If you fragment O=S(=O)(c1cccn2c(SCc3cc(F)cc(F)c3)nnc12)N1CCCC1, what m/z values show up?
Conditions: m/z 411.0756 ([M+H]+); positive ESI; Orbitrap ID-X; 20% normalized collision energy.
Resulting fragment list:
70.0650	16
294.0511	13
342.0175	4
411.0757	100
